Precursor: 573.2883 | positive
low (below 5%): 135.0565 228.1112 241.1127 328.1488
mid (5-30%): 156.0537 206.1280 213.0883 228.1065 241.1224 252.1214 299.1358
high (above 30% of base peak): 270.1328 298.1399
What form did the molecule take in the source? [2M+Na]+
Monoisotopic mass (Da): 275.1495
Predicted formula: C12H17N7O
Product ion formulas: 298.1399 C12H17N7NaO+, 206.1280 C11H16N3O+, 156.0537 C7H7N3Na+, 135.0565 C7H7N2O+
What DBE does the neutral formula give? 8
What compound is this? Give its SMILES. C(=O)(NC(CCC)c1nnn[nH]1)c1cn2c(n1)CCC2
Instrument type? Bruker timsTOF Pro 2
Energy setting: 20/40/60 eV combined
Collision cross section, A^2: 243.3
